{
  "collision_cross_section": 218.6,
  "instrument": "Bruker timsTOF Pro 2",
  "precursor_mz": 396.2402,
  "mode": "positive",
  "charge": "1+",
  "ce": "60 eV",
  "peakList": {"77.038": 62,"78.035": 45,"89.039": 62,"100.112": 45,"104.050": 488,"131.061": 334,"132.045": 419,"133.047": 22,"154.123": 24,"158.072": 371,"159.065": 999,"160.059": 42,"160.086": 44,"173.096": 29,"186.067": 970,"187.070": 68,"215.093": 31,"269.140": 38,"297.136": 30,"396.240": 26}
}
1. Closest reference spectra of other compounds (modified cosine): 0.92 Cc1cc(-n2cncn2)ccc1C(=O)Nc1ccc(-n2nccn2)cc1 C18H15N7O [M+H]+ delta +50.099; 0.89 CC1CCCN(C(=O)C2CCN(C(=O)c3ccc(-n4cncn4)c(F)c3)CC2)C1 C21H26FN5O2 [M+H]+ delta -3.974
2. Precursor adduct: [M+H]+
3. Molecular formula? C22H29N5O2
4. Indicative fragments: 77.038 = phenyl
5. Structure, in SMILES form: Cc1cc(-n2cncn2)ccc1C(=O)N1CCC(C(=O)N2CCCC(C)C2)CC1
